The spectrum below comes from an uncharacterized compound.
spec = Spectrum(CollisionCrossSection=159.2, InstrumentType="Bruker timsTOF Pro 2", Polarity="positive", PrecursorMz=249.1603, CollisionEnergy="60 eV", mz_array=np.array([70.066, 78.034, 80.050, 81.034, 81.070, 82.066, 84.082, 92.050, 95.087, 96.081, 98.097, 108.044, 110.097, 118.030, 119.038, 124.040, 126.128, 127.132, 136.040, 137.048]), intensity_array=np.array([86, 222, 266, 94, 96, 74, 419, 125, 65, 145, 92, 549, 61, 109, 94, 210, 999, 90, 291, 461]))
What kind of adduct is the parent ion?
[M+H]+
Molecular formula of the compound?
C14H20N2O2
Tentative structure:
CC1CCCCN(Cc2ccc(C(=O)O)cn2)C1
What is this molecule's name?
6-[(3-methylazepan-1-yl)methyl]pyridine-3-carboxylic acid
